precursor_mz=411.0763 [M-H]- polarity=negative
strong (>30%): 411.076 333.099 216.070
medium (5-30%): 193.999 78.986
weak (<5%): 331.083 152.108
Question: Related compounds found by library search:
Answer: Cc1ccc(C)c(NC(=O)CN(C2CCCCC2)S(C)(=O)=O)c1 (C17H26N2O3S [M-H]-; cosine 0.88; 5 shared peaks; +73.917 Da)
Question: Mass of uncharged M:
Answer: 412.0835
Question: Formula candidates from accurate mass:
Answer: C16H20ClF3N2O3S (+0.1 ppm), C20H17N2O6P (+2.8 ppm), C12H27ClFN2O4PS2 (+3.2 ppm), C17H21ClF3O4P (+4.3 ppm), C11H14F6N4O6 (+4.4 ppm); 130 CHNOPSFCl formulas within 5 ppm
Question: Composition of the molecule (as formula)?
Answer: C16H20ClF3N2O3S
Question: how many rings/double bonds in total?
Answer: 6
Question: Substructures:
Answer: amide; sulfonamide; benzene ring; trifluoromethyl; aryl chloride
Question: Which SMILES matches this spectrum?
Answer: C1CCCC(N(CC(=O)Nc2cc(C(F)(F)F)ccc2Cl)S(C)(=O)=O)C1
Question: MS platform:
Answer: Orbitrap ID-X
Question: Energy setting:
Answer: NCE 20
